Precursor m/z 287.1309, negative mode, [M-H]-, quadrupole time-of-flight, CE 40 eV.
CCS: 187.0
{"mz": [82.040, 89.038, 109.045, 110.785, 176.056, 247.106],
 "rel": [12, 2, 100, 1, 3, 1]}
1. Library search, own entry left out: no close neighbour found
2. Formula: C15H17FN4O
3. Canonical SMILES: c1cc(F)cc(CC2(NC(=O)c3cnnn3C)CCC2)c1
